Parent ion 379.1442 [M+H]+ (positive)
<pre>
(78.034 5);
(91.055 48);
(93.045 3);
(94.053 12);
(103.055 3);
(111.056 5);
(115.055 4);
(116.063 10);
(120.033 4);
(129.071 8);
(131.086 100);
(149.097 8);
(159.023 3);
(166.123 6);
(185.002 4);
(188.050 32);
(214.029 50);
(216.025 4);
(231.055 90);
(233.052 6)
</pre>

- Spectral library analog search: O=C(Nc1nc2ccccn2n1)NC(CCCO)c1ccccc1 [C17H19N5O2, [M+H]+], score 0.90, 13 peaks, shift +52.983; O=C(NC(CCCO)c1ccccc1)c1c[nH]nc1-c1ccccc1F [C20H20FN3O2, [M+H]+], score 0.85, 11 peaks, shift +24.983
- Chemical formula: C17H22N4O4S
- Assigned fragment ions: 166.123 C10H16NO+; 149.097 C10H13O+; 131.086 C10H11+; 129.071 C10H9+; 116.063 C9H8+; 94.053 C5H6N2+; 91.055 C7H7+; 78.034 C5H4N+
- Characteristic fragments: 91.055 = benzyl/tropylium
- Rings/DBs: 9
- What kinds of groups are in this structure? alcohol, sulfonamide, urea, benzene ring, pyridine
- Suggested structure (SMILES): O=C(Nc1ccc(S(=O)(=O)NC)cn1)NC(CCCO)c1ccccc1
- Which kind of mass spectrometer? Bruker timsTOF Pro 2
- Energy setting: 20/40/60 eV combined
- Collision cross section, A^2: 194.1
